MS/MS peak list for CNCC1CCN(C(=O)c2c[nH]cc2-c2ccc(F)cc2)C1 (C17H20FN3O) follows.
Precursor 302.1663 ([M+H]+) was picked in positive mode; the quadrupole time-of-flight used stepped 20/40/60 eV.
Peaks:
84.0809	202
115.1231	839
133.0453	485
140.0501	29
159.0484	21
160.0560	280
188.0513	999
302.1666	285
